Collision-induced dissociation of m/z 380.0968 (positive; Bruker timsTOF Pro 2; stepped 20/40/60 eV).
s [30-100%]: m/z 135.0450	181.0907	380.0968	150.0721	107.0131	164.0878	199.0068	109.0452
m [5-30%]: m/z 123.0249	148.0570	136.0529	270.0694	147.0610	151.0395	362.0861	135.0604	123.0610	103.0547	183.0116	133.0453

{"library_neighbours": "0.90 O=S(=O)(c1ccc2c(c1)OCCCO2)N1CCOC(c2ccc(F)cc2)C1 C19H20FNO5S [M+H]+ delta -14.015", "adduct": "[M+H]+", "candidate_formulas": "C18H18FNO5S (+1.5 ppm), C12H18ClF4N3O4 (-7.1 ppm), C14H20F2N3O3PS (-9.4 ppm); 135 CHNOPSFCl formulas within 10 ppm", "formula": "C18H18FNO5S", "precursor_ion": "C18H19FNO5S+", "smiles": "c1cc(S(=O)(=O)N2CCOC(c3ccc(F)cc3)C2)cc2c1OCCO2"}
